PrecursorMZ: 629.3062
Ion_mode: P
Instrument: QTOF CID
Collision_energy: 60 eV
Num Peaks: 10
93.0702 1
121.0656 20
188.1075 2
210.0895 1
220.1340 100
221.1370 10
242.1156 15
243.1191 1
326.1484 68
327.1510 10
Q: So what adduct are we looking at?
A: [2M+Na]+
Q: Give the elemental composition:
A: C16H21N3O3
Q: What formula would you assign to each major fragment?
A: 326.1484 C16H21N3NaO3+; 242.1156 C13H17NNaO2+; 220.1340 C13H18NO2+; 121.0656 C8H9O+
Q: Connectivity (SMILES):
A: O(C)C1CC(c2nnc(C)o2)N(Cc2ccc(CO)cc2)C1
